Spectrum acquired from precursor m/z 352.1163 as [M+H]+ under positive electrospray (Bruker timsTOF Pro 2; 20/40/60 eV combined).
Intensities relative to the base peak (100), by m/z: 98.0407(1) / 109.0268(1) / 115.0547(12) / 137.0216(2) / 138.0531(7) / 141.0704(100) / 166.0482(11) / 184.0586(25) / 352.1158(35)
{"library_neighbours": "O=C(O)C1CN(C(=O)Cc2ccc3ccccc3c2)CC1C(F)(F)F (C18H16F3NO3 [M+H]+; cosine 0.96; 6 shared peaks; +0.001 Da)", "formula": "C18H16F3NO3", "smiles": "O=C(O)C1CN(C(=O)Cc2cccc3ccccc23)CC1C(F)(F)F"}
